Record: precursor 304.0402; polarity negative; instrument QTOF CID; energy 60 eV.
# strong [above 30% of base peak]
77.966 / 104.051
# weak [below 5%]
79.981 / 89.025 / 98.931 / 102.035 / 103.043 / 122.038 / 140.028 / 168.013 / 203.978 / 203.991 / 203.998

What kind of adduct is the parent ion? [M-H]-
Exact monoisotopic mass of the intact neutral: 305.0489
Which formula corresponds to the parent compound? C12H16ClNO4S
Determine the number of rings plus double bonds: 5
Annotated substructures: carboxylic acid, sulfonamide, benzene ring, aryl chloride
Structure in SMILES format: O=S(=O)(NC(C(=O)O)C(C)C)c1cc(C)ccc1Cl
